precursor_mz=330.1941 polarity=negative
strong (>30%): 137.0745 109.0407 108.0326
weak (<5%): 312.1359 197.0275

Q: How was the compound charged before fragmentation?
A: [M-H]-
Q: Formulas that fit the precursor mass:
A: C17H25N5O2 (+1.7 ppm), C14H29ClF3N3 (+3.5 ppm), C12H25F4N5O (+5.6 ppm), C17H30FNO2S (+9.8 ppm); 16 CHNOPSFCl formulas within 10 ppm
Q: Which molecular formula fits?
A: C17H25N5O2
Q: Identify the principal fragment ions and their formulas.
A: 109.0407 C5H5N2O-
Q: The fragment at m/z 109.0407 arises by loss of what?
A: C12H19N3O
Q: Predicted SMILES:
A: CCOc1ncccc1NC(=O)NC(C)Cc1c(C)nn(C)c1C
Q: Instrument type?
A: Bruker timsTOF Pro 2
Q: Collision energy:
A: 20/40/60 eV combined
Q: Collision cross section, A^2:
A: 185.1
